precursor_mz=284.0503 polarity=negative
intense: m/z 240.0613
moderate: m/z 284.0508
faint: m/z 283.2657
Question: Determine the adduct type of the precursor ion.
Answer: [M-H]-
Question: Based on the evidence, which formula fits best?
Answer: C14H11N3O2S
Question: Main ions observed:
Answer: 240.0613 C13H10N3S-
Question: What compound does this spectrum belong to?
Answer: 2-[2-(1-methyl-1H-pyrazol-5-yl)ethenyl]-1,3-benzothiazole-6-carboxylic acid
Question: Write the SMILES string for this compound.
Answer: Cn1nccc1C=Cc1nc2ccc(C(=O)O)cc2s1
Question: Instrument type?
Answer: Bruker timsTOF Pro 2
Question: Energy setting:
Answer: 20 eV
Question: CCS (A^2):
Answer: 177.1
